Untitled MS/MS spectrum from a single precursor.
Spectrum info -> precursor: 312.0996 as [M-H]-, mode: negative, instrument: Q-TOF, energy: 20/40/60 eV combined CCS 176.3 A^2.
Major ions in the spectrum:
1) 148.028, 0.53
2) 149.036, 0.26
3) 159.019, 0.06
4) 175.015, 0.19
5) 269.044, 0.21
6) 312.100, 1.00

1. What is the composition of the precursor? C16H14N3O4-
2. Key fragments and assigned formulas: 269.044 C13H7N3O4-, 175.015 C8H3N2O3-, 159.019 C8H3N2O2-, 149.036 C7H5N2O2-, 148.028 C7H4N2O2-
3. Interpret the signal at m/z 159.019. C8H3N2O2-
4. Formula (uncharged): C16H15N3O4
5. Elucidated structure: CC(C)Oc1cccnc1C(=O)Nc1ccc2oc(=O)[nH]c2c1
